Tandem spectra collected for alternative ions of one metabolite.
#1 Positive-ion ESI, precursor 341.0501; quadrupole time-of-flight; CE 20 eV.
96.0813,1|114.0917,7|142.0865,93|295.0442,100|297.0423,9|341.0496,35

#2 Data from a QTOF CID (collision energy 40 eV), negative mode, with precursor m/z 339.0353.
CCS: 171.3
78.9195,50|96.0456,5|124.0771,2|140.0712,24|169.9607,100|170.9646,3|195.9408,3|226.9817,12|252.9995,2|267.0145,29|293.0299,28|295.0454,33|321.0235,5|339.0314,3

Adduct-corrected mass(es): 340.0428 from 341.0501 as [M+H]+; 340.0426 from 339.0353 as [M-H]-.
Q: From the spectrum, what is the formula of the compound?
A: C14H17BrN2O3
Q: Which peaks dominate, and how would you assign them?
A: from the [M+H]+ precursor, 295.0442 C13H16BrN2O+, 142.0865 C7H12NO2+, 114.0917 C6H12NO+
Q: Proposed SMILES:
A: CC1(C(=O)O)CCCN1CC(=O)Nc1ccc(Br)cc1
